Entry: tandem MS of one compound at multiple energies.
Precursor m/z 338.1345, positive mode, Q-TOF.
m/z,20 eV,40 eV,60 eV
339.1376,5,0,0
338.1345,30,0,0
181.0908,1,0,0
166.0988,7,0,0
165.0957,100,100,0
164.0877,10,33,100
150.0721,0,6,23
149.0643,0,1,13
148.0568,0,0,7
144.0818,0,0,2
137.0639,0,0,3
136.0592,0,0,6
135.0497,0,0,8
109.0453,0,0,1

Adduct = [M+H]+
Formula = C16H20FN3O2S
Smiles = Cc1ccc(F)c2c1N(S(=O)(=O)c1cn(C(C)C)cn1)CCC2
Name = 5-fluoro-8-methyl-1-{[1-(propan-2-yl)-1H-imidazol-4-yl]sulfonyl}-1,2,3,4-tetrahydroquinoline
